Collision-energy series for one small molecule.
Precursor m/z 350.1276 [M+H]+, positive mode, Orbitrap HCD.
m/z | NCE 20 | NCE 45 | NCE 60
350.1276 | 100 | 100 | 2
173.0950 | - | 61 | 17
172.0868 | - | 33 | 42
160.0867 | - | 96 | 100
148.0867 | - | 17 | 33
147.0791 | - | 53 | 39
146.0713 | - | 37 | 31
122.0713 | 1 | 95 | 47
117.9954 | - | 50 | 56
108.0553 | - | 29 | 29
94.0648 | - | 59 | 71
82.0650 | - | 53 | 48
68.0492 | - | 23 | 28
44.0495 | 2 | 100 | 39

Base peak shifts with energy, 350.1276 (C15H20N5O3S+) first, then 160.0867 (C9H10N3+) at the top of the ramp.
Formula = C15H19N5O3S
Smiles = c1(N2CC3CN(S(=O)(=O)c4c(C)noc4C)CC3C2)cnccn1
